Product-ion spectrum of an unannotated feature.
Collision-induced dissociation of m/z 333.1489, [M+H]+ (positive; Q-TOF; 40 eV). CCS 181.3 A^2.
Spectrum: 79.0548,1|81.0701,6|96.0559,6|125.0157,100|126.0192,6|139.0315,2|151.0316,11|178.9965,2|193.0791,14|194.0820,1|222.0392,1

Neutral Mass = 332.1404
Formula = C17H21ClN4O
Rdbe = 9
Smiles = CC(NC(=O)C1(c2cccc(Cl)c2)CCCCC1)c1nc[nH]n1
